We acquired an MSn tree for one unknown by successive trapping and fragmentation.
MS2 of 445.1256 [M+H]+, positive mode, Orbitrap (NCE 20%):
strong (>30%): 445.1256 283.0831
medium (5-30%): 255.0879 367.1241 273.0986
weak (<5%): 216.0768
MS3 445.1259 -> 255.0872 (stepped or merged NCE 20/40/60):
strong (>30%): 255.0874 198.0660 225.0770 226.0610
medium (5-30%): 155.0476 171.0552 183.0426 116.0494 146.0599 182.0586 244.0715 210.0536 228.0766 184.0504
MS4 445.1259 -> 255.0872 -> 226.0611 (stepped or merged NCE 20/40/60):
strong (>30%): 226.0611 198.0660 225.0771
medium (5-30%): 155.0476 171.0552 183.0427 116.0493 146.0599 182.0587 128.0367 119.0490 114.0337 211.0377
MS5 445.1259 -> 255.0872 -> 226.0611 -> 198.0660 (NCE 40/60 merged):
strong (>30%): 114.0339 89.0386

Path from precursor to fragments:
C22H17N6O5+ -(C9H6N2O3)-> C13H11N4O2+ -(CH3N)-> C12H8N3O2+ -(CO)-> C11H8N3O+
FORMULA: C22H16N6O5
SMILES: O1COc2cc(-c3noc(Cn4cnc5c(cnn5-c5ccc(OC)cc5)c4=O)n3)ccc21
